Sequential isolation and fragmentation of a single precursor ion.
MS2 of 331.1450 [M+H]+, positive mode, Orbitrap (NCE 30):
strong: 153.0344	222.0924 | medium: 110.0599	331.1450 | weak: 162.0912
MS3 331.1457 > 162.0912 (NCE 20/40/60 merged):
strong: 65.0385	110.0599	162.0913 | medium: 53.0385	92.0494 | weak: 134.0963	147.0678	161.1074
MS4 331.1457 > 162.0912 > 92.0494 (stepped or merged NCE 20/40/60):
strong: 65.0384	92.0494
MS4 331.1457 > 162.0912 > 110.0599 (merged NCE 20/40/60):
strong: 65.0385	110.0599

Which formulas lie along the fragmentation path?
C18H20FN2O3+ -(C8H8FNO2)-> C10H12NO+ -(C4H6O)-> C6H6N+
C18H20FN2O3+ -(C8H8FNO2)-> C10H12NO+ -(C4H4)-> C6H8NO+
formula: C18H19FN2O3
smiles: COc1ccc(C(=O)N2CCC(Oc3ccc(C)cn3)C2)cc1F
